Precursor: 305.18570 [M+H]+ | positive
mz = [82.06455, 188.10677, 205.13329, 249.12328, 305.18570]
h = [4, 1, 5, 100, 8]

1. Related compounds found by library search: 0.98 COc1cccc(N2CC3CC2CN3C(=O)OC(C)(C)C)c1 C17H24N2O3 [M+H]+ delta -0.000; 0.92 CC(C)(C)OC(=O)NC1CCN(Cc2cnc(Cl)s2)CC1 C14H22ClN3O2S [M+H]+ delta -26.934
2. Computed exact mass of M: 304.1787
3. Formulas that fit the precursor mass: C15H26F2N2S (-0.2 ppm), C17H24N2O3 (-0.9 ppm), C12H25ClN6O (+1.9 ppm), C17H27ClF2 (+4.9 ppm); 9 CHNOPSFCl formulas within 5 ppm
4. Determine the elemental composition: C17H24N2O3
5. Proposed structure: COc1ccccc1N1CC2CC1CN2C(=O)OC(C)(C)C
6. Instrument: Orbitrap ID-X
7. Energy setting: NCE 20
